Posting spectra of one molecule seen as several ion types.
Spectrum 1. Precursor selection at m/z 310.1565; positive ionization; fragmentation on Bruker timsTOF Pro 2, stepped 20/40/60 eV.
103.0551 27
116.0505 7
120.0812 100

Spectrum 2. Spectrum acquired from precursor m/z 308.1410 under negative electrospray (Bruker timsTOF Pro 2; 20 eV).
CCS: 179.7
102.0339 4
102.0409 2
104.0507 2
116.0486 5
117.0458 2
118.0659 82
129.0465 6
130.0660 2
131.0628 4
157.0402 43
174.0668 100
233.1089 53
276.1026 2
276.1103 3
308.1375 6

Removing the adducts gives 309.1492 from 310.1565 as [M+H]+, 309.1483 from 308.1410 as [M-H]-.
Formula	C18H19N3O2
Fragments	from the [M+H]+ precursor, 120.0812 C8H10N+, 116.0505 C8H6N+, 103.0551 C8H7+
Smiles	c1cc(CNC(=O)NCC(OC)c2ccccc2)ccc1C#N
